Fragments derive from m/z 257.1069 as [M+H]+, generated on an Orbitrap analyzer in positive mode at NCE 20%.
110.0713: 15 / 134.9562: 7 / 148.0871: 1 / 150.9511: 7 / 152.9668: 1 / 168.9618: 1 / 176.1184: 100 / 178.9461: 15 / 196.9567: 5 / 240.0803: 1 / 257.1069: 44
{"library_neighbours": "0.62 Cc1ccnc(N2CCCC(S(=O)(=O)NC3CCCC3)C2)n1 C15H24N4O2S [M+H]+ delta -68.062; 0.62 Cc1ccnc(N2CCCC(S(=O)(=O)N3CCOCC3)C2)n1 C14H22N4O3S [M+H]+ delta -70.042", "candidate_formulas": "C8H10F2N8 (-0.1 ppm), C11H22Cl2O2 (-0.2 ppm), C10H16N4O2S (+0.9 ppm); 9 CHNOPSFCl formulas within 5 ppm", "formula": "C10H16N4O2S", "precursor_ion": "C10H17N4O2S+", "rdbe": "5", "smiles": "Cc1cnc(NCC2(S(N)(=O)=O)CCC2)nc1"}
